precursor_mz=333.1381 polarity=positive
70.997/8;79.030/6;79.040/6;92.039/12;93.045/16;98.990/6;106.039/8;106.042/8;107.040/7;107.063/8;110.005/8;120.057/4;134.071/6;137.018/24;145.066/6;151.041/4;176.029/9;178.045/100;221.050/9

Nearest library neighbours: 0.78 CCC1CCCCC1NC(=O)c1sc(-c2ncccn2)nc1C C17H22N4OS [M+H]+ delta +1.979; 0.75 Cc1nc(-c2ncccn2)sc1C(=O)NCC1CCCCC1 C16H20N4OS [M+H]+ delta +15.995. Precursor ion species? [M+H]+. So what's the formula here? C16H20N4O2S. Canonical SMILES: Cc1nc(-c2ncccn2)sc1C(=O)NC1CCC(CO)CC1. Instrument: Bruker timsTOF Pro 2. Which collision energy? 60 eV. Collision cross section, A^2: 281.5.
